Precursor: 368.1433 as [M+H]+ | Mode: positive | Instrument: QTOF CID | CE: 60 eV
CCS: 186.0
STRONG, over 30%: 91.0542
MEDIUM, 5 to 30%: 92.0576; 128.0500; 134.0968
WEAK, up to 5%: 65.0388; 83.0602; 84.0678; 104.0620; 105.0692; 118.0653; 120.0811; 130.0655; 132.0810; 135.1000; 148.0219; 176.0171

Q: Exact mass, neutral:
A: 367.1354
Q: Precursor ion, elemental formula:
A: C20H22N3O2S+
Q: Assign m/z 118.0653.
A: C8H8N+
Q: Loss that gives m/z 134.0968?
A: C11H10N2O2S
Q: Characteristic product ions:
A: 91.0542 = benzyl/tropylium
Q: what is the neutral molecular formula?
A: C20H21N3O2S
Q: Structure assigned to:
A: 8-[(4-benzylpiperazin-1-yl)sulfonyl]quinoline
Q: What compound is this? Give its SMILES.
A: O=S(=O)(c1cccc2cccnc12)N1CCN(Cc2ccccc2)CC1
